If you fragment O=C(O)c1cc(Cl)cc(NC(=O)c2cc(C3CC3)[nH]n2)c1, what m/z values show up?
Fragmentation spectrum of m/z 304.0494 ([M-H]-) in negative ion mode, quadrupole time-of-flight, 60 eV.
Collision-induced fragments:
up to 5%: 88.0187 [C6H2N-], 115.0307 [C7H3N2-], 128.0371, 183.0456
5 to 30%: 102.0349 [C7H4N-], 107.0613 [C6H7N2-], 131.0620, 132.0573 [C7H6N3-], 155.0490, 157.0407, 173.0725
over 30%: 90.0349 [C6H4N-]
